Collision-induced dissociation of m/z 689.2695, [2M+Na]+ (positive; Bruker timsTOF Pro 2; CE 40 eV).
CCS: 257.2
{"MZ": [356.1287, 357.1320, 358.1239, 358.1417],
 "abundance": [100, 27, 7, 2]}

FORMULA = C18H23NO3S
FRAGMENTS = 356.1287 C18H23NNaO3S+
